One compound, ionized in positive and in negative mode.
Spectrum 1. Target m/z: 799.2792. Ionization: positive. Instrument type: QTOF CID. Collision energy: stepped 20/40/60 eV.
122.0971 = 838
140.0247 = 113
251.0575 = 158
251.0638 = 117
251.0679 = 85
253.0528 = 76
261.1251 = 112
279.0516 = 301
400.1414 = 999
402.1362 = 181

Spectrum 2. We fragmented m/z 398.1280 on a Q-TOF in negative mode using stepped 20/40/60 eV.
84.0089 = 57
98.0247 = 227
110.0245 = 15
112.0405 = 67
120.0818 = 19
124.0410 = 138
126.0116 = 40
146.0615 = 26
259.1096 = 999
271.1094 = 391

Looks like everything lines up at 399.1360 from 799.2792 as [2M+H]+; 399.1353 from 398.1280 as [M-H]- neutral.
Molecular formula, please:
C21H22ClN3O3
Note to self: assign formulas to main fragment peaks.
from the [M-H]- precursor, 271.1094 C15H15N2O3-, 259.1096 C14H15N2O3-, 124.0410 C6H6NO2-, 112.0405 C5H6NO2-, 98.0247 C4H4NO2-
In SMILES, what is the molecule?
Cc1cccc(C)c1NC(=O)CNC(=O)C1CC(=O)N(c2ccc(Cl)cc2)C1
